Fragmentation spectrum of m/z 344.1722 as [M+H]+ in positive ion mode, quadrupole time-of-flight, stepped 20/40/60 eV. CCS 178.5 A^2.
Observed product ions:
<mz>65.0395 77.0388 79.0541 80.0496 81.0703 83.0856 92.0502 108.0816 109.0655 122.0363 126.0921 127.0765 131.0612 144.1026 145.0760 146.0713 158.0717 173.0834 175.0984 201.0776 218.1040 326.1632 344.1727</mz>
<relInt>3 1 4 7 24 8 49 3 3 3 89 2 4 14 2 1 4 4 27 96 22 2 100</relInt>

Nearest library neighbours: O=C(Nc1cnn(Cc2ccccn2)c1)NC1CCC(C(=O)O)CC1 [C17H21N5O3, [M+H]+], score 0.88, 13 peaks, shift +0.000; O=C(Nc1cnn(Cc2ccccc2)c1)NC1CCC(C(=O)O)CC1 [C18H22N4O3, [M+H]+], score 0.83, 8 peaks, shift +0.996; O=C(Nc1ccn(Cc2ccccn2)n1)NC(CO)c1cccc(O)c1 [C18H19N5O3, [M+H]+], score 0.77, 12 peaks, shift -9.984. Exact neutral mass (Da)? 343.1644. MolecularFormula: C17H21N5O3. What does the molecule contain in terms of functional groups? carboxylic acid; urea; pyridine; pyrazole. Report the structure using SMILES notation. C1CC(C(=O)O)CCC1NC(=O)Nc1cnn(Cc2cccnc2)c1.
